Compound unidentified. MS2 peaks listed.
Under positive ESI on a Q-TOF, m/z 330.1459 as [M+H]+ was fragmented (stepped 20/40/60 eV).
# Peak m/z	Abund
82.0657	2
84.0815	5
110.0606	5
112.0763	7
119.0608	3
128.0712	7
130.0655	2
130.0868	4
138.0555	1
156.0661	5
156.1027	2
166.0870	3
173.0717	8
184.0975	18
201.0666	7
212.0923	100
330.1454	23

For [M+H]+ the neutral molecule weighs 330.1459 - 1.0073 = 329.1386.
Candidates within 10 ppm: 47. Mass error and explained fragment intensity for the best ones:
C14H20FN3O5 -0.2 ppm, 91%
C15H24NO5P -1.8 ppm, 90%
C17H19N3O4 +3.2 ppm, 100%
C14H23N3O4S -7.0 ppm, 91%
Chosen: C17H19N3O4. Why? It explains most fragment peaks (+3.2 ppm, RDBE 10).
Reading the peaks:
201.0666 C11H9N2O2+, loss of C6H11NO2
184.0975 C9H14NO3+, loss of C8H6N2O
173.0717 C10H9N2O+, loss of C7H11NO3
128.0712 C6H10NO2+, loss of C11H10N2O2
112.0763 C6H10NO+, loss of C11H10N2O3
110.0606 C6H8NO+, loss of C11H12N2O3
84.0815 C5H10N+, loss of C12H10N2O4; tetrahydropyridinium (piperidine type)
Fragments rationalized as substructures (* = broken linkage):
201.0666 *C(=O)CCc1nc(-c2ccccc2)no1
184.0975 *CCC(=O)N1CCC(C(=O)O)CC1
173.0717 *CCc1nc(-c2ccccc2)no1
128.0712 *N1CCC(C(=O)O)CC1
The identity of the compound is O=C(O)C1CCN(C(=O)CCc2nc(-c3ccccc3)no2)CC1, formula C17H19N3O4.
